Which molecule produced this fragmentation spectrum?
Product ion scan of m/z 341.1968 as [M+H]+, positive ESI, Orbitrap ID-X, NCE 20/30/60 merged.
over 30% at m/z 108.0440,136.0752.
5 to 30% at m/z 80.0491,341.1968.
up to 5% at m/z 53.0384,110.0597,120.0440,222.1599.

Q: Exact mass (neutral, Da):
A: 340.1899
Q: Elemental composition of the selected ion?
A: C19H25N4O2+
Q: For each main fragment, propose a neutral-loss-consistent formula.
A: 136.0752 C8H10NO+; 108.0440 C6H6NO+; 80.0491 C5H6N+; 53.0384 C4H5+
Q: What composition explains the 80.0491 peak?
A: C5H6N+
Q: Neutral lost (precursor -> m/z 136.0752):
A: C11H15N3O
Q: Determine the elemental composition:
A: C19H24N4O2
Q: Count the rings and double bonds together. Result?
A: 10
Q: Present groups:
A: amide, tertiary amine, pyridine, piperazine
Q: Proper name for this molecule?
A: 1-{4-[(6-ETHOXYPYRIDIN-3-YL)METHYL]PIPERAZIN-1-YL}-2-(PYRIDIN-3-YL)ETHAN-1-ONE
Q: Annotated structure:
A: CCOc1ccc(CN2CCN(C(=O)Cc3cccnc3)CC2)cn1
